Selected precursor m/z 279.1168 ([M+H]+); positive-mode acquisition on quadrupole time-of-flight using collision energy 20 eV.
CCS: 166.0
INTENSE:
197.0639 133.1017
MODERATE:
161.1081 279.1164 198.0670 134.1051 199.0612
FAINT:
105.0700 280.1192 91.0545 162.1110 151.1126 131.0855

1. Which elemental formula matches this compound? C14H18N2O2S
2. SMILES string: Cc1ccn(S(=O)(=O)c2ccc(C(C)(C)C)cc2)n1
3. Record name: 1-(4-tert-butylbenzenesulfonyl)-3-methyl-1H-pyrazole
